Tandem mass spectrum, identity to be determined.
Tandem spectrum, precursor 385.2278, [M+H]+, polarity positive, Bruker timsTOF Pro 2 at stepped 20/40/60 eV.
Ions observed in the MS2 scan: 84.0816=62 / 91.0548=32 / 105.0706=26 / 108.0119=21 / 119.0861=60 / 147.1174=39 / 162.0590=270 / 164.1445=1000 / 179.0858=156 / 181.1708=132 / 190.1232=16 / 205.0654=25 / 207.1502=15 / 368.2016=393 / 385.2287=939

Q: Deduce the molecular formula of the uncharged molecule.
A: C18H32N4O3S
Q: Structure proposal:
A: CS(=O)(=O)N1CCCC(NC(=O)NCC2(N)C3CC4CC(C3)CC2C4)C1
Q: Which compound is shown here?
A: 1-[(2-aminoadamantan-2-yl)methyl]-3-(1-methanesulfonylpiperidin-3-yl)urea
